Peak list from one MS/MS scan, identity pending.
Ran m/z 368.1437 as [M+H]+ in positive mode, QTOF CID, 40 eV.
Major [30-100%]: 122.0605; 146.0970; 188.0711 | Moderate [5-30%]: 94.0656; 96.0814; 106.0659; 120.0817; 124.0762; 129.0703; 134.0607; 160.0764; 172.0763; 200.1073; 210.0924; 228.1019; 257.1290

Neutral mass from [M+H]+: 368.1437 - 1.0073 = 367.1364 Da.
86 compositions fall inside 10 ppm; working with C20H21N3O2S (+2.7 ppm; RDBE 12).
Sub-formulas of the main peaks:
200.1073 C13H14NO+, loss of C7H8N2OS
188.0711 C11H10NO2+, loss of C9H12N2S
172.0763 C11H10NO+, loss of C9H12N2OS
160.0764 C10H10NO+, loss of C10H12N2OS
146.0970 C10H12N+, loss of C10H10N2O2S
122.0605 C7H8NO+, loss of C13H14N2OS
96.0814 C6H10N+, loss of C14H12N2O2S
Candidate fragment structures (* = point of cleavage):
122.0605 *C1CC(=O)N(C2CC2)C1
The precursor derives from 1-cyclopropyl-5-oxo-N-{3-[(pyridin-2-ylsulfanyl)methyl]phenyl}pyrrolidine-3-carboxamide (C20H21N3O2S), SMILES O=C(Nc1cccc(CSc2ccccn2)c1)C1CC(=O)N(C2CC2)C1.
